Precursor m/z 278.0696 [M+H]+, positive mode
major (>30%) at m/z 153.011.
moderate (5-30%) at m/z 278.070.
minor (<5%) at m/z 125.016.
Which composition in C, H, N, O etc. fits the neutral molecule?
C13H12ClN3O2
Peak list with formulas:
153.011 C8H6ClO+
Molecular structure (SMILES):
Cc1cc(NC(=O)c2cccc(C)c2Cl)nc(=O)[nH]1
Which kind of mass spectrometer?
Bruker timsTOF Pro 2
Which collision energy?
20 eV
CCS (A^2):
161.8
